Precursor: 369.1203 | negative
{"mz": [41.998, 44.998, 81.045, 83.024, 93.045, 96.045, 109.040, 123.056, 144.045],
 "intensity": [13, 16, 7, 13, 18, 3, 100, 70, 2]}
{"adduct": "[M+HCOO]-", "formula": "C17H16N4O3", "fragments": "109.040 C5H5N2O-; 93.045 C5H5N2-; 41.998 CNO-", "diagnostic_ions": "41.998 = cyanate", "smiles": "Cc1cc(=O)n(CC(=O)NCc2ccc(-c3ccoc3)nc2)cn1", "instrument": "Orbitrap ID-X", "collision_energy": "NCE 60"}
